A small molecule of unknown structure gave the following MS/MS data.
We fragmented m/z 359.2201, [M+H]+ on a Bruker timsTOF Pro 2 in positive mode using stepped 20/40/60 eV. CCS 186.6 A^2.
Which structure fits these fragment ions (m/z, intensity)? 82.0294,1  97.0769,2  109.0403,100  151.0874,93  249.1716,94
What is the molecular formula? C18H26N6O2. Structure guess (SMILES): C(C)(C)n1ncc(C(=O)N2CCN(C)C(c3nc(C4CC4)no3)C2)c1C.
